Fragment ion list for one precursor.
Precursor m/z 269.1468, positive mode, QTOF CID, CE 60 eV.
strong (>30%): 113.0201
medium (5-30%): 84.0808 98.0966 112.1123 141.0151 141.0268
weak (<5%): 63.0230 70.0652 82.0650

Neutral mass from [M+H]+: 269.1468 - 1.0073 = 268.1395 Da.
17 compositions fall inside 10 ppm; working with C14H18F2N2O (+3.0 ppm; RDBE 6).
Going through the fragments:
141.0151 C7H3F2O+, loss of C7H16N2
113.0201 C6H3F2+, loss of C8H16N2O
112.1123 C7H14N+, loss of C7H5F2NO
98.0966 C6H12N+, loss of C8H7F2NO
84.0808 C5H10N+, loss of C9H9F2NO
Substructure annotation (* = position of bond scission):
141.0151 *C(=O)c1cc(F)cc(F)c1
113.0201 *c1cc(F)cc(F)c1
112.1123 *CC1CCCN1CC
98.0966 *C1CCCN1CC
Hence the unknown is CCN1CCCC1CNC(=O)c1cc(F)cc(F)c1, corresponding to C14H18F2N2O.
